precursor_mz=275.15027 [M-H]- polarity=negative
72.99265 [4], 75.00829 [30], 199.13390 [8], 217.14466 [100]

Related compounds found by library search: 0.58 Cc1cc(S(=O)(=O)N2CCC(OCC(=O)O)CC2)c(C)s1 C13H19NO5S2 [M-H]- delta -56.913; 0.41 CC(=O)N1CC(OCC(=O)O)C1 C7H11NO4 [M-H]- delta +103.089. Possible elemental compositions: C9H20F4N4O (+0.8 ppm), C13H24O6 (+0.9 ppm), C14H28OS2 (-2.2 ppm), C14H20N4O2 (-3.9 ppm), C12H19F3N4 (+4.9 ppm); 6 CHNOPSFCl formulas within 5 ppm. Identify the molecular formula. C13H24O6. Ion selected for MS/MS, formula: C13H23O6-. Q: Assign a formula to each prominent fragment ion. 217.14466 C11H21O4-, 199.13390 C11H19O3-, 75.00829 C2H3O3-, 72.99265 C2HO3-. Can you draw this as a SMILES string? C(CCCCCCOCC(=O)O)CCOCC(=O)O. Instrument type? Orbitrap ID-X. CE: NCE 45%.
